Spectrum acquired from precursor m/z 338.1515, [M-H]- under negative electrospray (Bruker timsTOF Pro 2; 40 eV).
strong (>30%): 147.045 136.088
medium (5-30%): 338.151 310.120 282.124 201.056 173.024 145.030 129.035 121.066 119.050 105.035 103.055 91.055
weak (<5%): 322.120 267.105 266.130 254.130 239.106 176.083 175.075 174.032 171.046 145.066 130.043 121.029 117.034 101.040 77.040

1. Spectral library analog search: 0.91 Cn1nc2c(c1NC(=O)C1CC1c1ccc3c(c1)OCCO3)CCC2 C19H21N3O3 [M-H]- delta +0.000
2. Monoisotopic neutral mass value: 339.1583
3. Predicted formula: C19H21N3O3
4. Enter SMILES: CC(C)c1ncc(NC(=O)C2CC2c2ccc3c(c2)OCCO3)cn1
